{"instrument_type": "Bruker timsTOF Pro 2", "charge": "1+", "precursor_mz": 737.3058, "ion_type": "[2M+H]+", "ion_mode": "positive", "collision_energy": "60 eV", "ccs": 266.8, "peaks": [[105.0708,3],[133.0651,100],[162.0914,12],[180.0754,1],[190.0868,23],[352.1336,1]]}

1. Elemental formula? C19H20N4O4
2. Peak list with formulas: 190.0868 C11H12NO2+, 162.0914 C10H12NO+, 133.0651 C9H9O+
3. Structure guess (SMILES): Cc1cc(C)cc(C(=O)NCC(=O)Nc2cc(C(N)=O)cc(C(N)=O)c2)c1
4. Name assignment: 5-{2-[(3,5-dimethylphenyl)formamido]acetamido}benzene-1,3-dicarboxamide
